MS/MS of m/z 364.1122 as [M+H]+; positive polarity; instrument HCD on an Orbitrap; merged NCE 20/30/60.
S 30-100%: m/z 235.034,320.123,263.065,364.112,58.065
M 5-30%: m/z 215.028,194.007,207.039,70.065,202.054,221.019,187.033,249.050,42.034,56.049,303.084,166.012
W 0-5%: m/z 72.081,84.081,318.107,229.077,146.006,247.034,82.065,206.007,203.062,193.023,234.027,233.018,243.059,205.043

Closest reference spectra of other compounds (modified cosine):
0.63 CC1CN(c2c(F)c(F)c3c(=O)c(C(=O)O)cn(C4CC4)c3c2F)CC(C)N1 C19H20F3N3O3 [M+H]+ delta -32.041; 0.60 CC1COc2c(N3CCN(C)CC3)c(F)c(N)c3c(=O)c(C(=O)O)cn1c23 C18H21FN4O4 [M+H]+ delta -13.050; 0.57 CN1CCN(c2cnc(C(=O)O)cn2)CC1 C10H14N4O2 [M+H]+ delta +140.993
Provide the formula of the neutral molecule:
C17H18FN3O3S
Ion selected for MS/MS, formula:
C17H19FN3O3S+
Main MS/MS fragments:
320.123 C16H19FN3OS+; 263.065 C13H12FN2OS+; 235.034 C11H8FN2OS+
What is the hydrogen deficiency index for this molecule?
10
Which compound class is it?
Quinoline carboxylic acids
Proposed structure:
c12cc(F)c(N3CCN(C)CC3)c3c1n(cc(C(=O)O)c2=O)CCS3
Common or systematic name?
Rufloxacin
